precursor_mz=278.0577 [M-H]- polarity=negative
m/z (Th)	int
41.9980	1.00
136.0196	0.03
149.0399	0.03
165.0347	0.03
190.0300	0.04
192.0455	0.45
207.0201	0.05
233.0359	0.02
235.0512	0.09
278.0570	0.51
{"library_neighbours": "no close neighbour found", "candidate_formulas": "C8H15ClN5O2P (-0.8 ppm), C9H15Cl2N5O (-1.4 ppm), C12H10FN3O4 (-2.0 ppm), C13H11F2N3S (+2.9 ppm); 16 CHNOPSFCl formulas within 5 ppm", "formula": "C12H10FN3O4", "precursor_ion": "C12H9FN3O4-", "fragments": "235.0512 C11H8FN2O3-, 192.0455 C10H7FNO2-, 190.0300 C10H5FNO2-, 41.9980 CNO-", "class": "Organoheterocyclic compounds > Azolidines > Imidazolidines", "smiles": "NC(=O)C1CC2(NC(=O)NC2=O)c2cc(F)ccc2O1", "name": "Fidarestat", "instrument": "Orbitrap ID-X", "collision_energy": "NCE 30"}
